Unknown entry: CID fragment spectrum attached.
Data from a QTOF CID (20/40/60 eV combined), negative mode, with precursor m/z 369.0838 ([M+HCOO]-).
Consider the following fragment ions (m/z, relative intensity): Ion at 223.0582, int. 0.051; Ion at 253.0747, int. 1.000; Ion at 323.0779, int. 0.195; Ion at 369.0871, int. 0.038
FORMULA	C13H16ClF3N2O2
SMILES	Cn1cc(Cl)cc1C(=O)N1CCCCC1C(O)C(F)(F)F
